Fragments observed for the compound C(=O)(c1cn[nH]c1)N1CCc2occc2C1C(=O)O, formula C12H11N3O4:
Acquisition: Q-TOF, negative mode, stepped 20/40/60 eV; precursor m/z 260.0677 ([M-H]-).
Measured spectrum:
67.0302 = 4% C3H3N2-
93.0093 = 2% C4HN2O-
110.0360 = 5% C4H4N3O-
120.0453 = 3% C7H6NO-
122.0608 = 13% C7H8NO-
148.0404 = 4% C8H6NO2-
173.0479 = 2%
173.0720 = 2%
189.0667 = 5% C10H9N2O2-
216.0777 = 100% C11H10N3O2-
260.0665 = 3% C12H10N3O4-
